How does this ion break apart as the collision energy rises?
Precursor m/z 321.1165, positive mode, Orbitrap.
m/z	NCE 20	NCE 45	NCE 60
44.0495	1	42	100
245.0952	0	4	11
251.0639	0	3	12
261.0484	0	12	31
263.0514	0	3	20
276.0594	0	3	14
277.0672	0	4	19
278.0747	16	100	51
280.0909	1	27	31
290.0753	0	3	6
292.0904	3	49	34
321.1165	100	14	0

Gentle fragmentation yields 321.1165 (C18H17N4S+) as the main ion, while stronger fragmentation makes 44.0495 (C2H6N+) the main ion.
Q: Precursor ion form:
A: [M+H]+
Q: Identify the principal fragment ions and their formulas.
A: 292.0904 C17H14N3S+, 280.0909 C16H14N3S+, 278.0747 C16H12N3S+, 277.0672 C16H11N3S+, 276.0594 C16H10N3S+, 263.0514 C15H9N3S+, 261.0484 C16H9N2S+, 251.0639 C15H11N2S+
Q: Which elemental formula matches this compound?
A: C18H16N4S
Q: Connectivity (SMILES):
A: CN1CCc2nc3sc(C#N)c(N)c3c(-c3ccccc3)c2C1
